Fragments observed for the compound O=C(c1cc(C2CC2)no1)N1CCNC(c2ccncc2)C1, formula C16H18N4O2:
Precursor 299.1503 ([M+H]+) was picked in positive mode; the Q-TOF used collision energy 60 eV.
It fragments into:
mz | I(rel)
:-: | :-:
77.0394 | 3
78.0348 | 5
79.0421 | 3
80.0504 | 100
83.0613 | 14
84.0689 | 8
92.0500 | 2
93.0578 | 5
94.0653 | 5
104.0502 | 4
106.0657 | 24
108.0450 | 3
119.0605 | 3
120.0814 | 4
121.0772 | 6
131.0611 | 3
132.0686 | 3
133.0762 | 3
Ion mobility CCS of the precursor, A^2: 175.8
